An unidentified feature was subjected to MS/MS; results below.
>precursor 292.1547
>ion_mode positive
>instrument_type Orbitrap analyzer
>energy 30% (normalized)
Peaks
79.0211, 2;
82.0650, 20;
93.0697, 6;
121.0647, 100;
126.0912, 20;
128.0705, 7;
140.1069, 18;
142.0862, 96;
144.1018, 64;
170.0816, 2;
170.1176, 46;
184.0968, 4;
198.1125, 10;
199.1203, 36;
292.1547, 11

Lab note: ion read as [M+H]+, so M = 292.1547 - 1.0073 = 291.1474 Da.
Got 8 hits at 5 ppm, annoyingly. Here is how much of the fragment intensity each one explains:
C9H21N7O2S -1.1 ppm, 89%
C16H21NO4 +1.3 ppm, 100%
C10H22N5O3P +4.8 ppm, 100%
Result: C16H21NO4 (+1.3 ppm, RDBE 7). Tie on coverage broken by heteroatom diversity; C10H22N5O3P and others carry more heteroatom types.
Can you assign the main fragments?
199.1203 C10H17NO3+, loss of C6H5O
170.1176 C9H16NO2+, loss of C7H6O2
144.1018 C7H14NO2+, loss of C9H8O2
142.0862 C7H12NO2+, loss of C9H10O2
126.0912 C7H12NO+, loss of C9H10O3
121.0647 C8H9O+, loss of C8H13NO3
82.0650 C5H8N+, loss of C11H14O4
Explained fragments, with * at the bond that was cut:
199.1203 *C(C)C(=O)N1CCC(CC(=O)O)CC1
170.1176 *CC1CCN(C(=O)C(C)O*)CC1
144.1018 *N1CCC(CC(=O)O)CC1
142.0862 *N1CCC(CC(=O)O)CC1
Structure: c1ccc(OC(C)C(=O)N2CCC(CC(=O)O)CC2)cc1 (C16H21NO4).
